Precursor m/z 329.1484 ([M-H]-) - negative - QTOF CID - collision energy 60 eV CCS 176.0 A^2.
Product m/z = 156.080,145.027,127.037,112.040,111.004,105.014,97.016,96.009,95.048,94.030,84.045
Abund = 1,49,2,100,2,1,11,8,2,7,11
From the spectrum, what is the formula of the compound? C16H21F3N2O2
Suggested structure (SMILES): C(C(N)=O)C(C)C(=O)NC(c1cccc(C(F)(F)F)c1)C(C)C
